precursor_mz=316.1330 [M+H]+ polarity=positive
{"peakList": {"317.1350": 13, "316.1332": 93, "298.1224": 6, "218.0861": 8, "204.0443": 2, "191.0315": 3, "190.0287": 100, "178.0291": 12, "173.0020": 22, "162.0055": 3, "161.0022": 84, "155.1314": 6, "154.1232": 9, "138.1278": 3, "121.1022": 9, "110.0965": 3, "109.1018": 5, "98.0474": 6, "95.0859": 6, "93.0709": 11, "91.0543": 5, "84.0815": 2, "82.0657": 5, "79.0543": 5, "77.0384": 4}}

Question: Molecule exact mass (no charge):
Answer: 315.1253
Question: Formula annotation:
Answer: C13H21N3O4S
Question: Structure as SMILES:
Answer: n1oc(C)c(S(=O)(=O)N2CCC(C3CCCO3)CC2)c1N
Question: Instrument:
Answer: Bruker timsTOF Pro 2
Question: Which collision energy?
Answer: 20/40/60 eV combined
Question: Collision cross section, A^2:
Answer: 163.5
